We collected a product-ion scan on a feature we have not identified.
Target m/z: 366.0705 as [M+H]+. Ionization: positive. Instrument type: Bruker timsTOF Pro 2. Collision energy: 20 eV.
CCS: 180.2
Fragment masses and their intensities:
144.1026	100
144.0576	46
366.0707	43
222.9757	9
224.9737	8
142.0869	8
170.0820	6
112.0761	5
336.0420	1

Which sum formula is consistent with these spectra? C17H20BrNO3. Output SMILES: c1cc(Br)cc(C2CC2C(=O)N2CCC(C(=O)OC)CC2)c1.
